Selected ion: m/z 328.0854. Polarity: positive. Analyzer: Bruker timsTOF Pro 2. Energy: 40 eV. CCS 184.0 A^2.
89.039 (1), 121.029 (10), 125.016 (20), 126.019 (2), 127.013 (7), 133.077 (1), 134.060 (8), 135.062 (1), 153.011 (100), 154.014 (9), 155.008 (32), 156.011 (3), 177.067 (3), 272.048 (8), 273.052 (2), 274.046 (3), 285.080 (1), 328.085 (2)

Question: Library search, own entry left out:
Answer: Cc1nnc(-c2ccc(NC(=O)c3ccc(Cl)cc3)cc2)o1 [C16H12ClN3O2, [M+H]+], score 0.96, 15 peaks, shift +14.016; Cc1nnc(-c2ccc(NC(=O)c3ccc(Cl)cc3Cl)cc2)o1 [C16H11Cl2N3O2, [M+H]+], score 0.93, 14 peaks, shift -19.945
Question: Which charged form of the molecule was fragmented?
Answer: [M+H]+
Question: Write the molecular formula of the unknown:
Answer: C17H14ClN3O2
Question: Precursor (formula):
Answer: C17H15ClN3O2+
Question: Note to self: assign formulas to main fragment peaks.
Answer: 153.011 C8H6ClO+; 134.060 C8H8NO+; 125.016 C7H6Cl+
Question: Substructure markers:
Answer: 125.016 = chlorobenzyl
Question: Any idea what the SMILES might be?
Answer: Cc1nnc(-c2ccc(NC(=O)c3cccc(Cl)c3C)cc2)o1
Question: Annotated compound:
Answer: 3-chloro-2-methyl-N-[4-(5-methyl-1,3,4-oxadiazol-2-yl)phenyl]benzamide
